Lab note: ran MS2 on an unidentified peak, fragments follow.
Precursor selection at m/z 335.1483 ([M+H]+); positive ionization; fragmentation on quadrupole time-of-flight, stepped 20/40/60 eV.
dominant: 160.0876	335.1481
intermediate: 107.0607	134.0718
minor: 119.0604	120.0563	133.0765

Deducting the [M+H]+ adduct from the precursor gives 335.1483 - 1.0073 = 334.1410 Da.
Accurate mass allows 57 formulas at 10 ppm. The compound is C17H17F3N4 (+1.5 ppm, 10 rings plus double bonds).
Diagnostic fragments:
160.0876 C9H10N3+, loss of C8H8F3N
134.0718 C7H8N3+, loss of C10H10F3N
Matched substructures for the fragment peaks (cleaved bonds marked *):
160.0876 *Cc1cn2c(C)cc(C)nc2n1
These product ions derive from c1c(C)nc2nc(CNc3cccc(CC(F)(F)F)c3)cn2c1C, molecular formula C17H17F3N4.
